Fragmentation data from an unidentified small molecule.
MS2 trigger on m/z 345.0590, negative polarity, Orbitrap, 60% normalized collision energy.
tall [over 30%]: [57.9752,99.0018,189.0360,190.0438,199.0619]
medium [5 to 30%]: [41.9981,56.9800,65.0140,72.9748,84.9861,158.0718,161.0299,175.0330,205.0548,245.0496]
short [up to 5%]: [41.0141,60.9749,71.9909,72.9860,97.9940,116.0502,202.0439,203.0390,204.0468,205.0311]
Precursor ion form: [M-H]-. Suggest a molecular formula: C14H14N6OS2. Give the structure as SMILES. Cc1ccc(-c2nnc(SCC(=O)Nc3nccs3)n2N)cc1.
